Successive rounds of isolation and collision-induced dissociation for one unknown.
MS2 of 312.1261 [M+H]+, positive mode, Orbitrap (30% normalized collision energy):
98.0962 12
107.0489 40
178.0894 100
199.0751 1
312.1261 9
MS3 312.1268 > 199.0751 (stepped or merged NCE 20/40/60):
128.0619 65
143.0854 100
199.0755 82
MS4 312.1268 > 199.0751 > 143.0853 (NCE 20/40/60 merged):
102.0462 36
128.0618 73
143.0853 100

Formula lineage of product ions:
C15H22NO4S+ -(C2H11NO2S)-> C13H11O2+ -(C2O2)-> C11H11+
{"formula": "C15H21NO4S", "smiles": "CS(=O)(=O)C1CCCN(C(=O)Cc2ccc(O)cc2)CC1"}
